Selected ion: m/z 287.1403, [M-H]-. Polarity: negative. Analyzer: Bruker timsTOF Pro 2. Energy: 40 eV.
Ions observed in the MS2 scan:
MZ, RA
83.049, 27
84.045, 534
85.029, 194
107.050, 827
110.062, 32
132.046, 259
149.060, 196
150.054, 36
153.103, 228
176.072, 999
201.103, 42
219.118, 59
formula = C16H20N2O3
groups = amide; phenol; benzene ring; piperazine
smiles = Cc1ccc(O)c(C(=O)N2CCN(C(=O)C3CC3)CC2)c1
